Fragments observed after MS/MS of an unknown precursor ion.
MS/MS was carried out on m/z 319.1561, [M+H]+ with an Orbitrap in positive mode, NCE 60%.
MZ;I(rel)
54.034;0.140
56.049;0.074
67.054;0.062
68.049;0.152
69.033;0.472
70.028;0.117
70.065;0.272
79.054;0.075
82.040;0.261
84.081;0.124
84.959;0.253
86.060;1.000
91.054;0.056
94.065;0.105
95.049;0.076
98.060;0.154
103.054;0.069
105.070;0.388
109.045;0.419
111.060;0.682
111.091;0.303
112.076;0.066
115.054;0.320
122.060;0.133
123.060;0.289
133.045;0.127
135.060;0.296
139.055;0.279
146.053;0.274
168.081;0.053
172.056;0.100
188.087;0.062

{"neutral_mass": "318.1492", "fragments": "111.060 C7H8F+, 86.060 C4H8NO+, 69.033 C4H5O+", "formula": "C16H19FN4O2", "rdbe": "9", "smiles": "Cc1cc(F)ccc1C(O)Cn1cc(CN2CCCC2=O)nn1"}
